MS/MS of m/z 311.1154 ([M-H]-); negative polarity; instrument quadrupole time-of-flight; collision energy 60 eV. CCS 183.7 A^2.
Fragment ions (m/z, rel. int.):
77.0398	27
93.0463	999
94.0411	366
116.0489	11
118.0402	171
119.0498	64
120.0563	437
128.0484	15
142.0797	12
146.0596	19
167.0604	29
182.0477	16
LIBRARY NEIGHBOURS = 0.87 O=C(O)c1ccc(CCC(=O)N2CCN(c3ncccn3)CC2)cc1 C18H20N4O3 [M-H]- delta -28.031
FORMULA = C16H16N4O3
FRAGMENTS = 120.0563 C6H6N3-, 94.0411 C4H4N3-, 93.0463 C5H5N2-
GROUPS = carboxylic acid, amide, benzene ring, piperazine
SMILES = O=C(O)c1cccc(C(=O)N2CCN(c3cnccn3)CC2)c1
